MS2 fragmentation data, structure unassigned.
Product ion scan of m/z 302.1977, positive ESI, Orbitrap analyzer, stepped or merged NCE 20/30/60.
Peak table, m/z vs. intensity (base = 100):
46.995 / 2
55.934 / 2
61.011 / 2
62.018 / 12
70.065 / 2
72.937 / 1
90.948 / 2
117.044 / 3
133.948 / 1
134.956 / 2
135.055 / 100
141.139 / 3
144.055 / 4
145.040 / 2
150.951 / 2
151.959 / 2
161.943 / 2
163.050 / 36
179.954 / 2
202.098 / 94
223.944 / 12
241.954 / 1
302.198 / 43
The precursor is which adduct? [M+H]+
Based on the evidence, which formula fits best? C16H23N5O
Enter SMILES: CC(CNC(=O)c1ccc2cc[nH]c2n1)N1CCN(C)CC1
